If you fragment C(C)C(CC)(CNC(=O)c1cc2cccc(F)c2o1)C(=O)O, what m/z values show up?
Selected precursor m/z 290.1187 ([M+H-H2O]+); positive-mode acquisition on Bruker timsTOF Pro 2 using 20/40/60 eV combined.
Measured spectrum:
strong (>30%): 107.030 163.020 180.046 262.125
medium (5-30%): 83.086 109.045 192.046
weak (<5%): 137.040 290.118
CCS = 166.6
